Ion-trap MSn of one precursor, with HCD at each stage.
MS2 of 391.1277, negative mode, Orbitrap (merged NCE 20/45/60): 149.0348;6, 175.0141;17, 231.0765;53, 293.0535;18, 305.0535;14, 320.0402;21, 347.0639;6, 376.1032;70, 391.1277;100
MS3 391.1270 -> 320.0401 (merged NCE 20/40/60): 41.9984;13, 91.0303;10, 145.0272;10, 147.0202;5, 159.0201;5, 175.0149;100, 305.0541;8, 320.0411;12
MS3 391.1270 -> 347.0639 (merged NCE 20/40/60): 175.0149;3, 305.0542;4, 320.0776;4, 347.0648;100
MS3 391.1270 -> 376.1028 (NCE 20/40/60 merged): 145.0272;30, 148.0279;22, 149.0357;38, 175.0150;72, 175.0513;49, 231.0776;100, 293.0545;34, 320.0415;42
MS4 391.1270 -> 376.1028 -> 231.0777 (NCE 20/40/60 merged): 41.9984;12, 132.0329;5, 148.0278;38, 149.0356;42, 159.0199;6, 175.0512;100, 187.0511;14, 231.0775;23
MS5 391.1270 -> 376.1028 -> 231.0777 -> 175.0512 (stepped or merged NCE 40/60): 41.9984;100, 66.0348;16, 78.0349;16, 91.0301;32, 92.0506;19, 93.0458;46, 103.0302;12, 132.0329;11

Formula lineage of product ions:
C20H18F3N2O3- -(CH3)-> C19H15F3N2O3- -(C7H4F3)-> C12H11N2O3- -(C3H4O)-> C9H7N2O2-
1. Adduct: [M-H]-
2. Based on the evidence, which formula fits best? C20H19F3N2O3
3. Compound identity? N-[4-methoxy-3-(2-oxopiperidin-1-yl)phenyl]-3-(trifluoromethyl)benzamide
4. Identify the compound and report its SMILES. COc1ccc(NC(=O)c2cccc(C(F)(F)F)c2)cc1N1CCCCC1=O
